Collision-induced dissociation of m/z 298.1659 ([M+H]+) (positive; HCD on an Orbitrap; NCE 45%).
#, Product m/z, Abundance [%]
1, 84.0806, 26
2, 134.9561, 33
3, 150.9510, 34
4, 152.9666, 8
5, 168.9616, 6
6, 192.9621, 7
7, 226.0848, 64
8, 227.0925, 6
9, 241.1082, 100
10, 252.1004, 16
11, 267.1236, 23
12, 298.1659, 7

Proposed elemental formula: C16H19N5O
Any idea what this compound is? Pipofezine
Tentative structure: CN1CCN(c2cc3c(nn2)Oc2ccccc2N3C)CC1
